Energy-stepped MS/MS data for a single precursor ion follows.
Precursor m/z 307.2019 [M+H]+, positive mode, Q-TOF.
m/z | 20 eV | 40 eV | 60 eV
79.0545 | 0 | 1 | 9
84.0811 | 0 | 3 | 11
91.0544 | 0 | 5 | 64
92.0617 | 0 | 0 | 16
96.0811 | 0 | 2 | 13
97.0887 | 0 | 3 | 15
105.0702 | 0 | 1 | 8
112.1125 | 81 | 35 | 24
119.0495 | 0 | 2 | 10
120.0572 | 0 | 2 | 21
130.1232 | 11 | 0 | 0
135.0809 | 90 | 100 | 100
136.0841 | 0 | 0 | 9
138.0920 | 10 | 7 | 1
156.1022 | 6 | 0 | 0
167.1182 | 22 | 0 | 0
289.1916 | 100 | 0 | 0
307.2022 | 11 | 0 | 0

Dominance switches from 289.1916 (C17H25N2O2+) to 135.0809 (C9H11O+) across the collision energy range.
Formula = C17H26N2O3
Smiles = C1CC(C(C)(C)O)N(C(=O)NCc2ccc(OC)c(C)c2)C1
Name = 2-(2-hydroxypropan-2-yl)-N-[(4-methoxy-3-methylphenyl)methyl]pyrrolidine-1-carboxamide
